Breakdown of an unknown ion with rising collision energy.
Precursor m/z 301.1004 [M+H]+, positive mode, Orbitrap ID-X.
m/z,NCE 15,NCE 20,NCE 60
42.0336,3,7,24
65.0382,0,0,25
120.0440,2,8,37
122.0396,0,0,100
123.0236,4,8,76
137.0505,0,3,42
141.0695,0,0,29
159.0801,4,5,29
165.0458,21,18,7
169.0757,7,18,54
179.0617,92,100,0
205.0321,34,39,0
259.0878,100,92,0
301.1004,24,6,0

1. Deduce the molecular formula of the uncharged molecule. C16H16N2O2S
2. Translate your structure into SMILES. Cc1ccc2cc(S(=O)(=O)n3nc(C)cc3C)ccc2c1
